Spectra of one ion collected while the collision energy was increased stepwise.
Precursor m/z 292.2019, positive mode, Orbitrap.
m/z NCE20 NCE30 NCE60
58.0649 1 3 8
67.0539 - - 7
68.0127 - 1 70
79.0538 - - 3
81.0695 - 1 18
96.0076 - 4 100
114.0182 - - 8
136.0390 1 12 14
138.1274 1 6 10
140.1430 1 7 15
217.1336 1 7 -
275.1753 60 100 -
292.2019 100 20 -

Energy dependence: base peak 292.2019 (C16H26N3O2+) at low CE -> 96.0076 (C4H2NO2+) at high CE.
adduct: [M+H]+
formula: C16H25N3O2
smiles: CC(C)(N)c1nocc1C(=O)N1CCC2(CCCCC2)C1
